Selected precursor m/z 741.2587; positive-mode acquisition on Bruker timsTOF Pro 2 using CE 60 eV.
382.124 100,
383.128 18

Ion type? [2M+Na]+. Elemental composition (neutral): C17H20F3NO4.
